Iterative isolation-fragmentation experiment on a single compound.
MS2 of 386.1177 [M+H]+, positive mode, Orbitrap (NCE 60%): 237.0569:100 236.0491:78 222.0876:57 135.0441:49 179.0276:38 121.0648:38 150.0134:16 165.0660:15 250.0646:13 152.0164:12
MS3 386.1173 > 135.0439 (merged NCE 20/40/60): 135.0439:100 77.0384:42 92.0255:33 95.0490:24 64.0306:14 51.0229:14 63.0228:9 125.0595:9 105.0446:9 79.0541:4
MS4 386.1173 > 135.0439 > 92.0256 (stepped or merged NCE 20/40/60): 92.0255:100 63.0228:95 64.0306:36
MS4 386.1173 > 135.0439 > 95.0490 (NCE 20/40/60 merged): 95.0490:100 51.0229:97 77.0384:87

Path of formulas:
C19H20N3O4S+ -(C11H13N3O2S)-> C8H7O2+ -(C2H3O)-> C6H4O+
C19H20N3O4S+ -(C11H13N3O2S)-> C8H7O2+ -(C2O)-> C6H7O+
From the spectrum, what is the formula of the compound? C19H19N3O4S. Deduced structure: COc1ccc(C(=O)CSc2c(C)cnc3c2c(=O)n(C)c(=O)n3C)cc1.
